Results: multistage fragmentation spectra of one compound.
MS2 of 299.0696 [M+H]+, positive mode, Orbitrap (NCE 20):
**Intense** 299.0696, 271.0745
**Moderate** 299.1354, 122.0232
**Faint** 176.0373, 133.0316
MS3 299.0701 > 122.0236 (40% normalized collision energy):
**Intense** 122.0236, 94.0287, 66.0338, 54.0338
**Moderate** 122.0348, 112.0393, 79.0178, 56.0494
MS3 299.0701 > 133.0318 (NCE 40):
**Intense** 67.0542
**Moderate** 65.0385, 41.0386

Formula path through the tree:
C12H15N2O5S+ -(C6H11NO3S)-> C6H4NO2+
C12H15N2O5S+ -(C7H6N2O3)-> C5H9O2S+
{"formula": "C12H14N2O5S", "smiles": "O=C(NC1CCCS(=O)(=O)C1)c1ccc(C(=O)O)nc1", "name": "5-[(1,1-dioxo-1lambda6-thian-3-yl)carbamoyl]pyridine-2-carboxylic acid"}
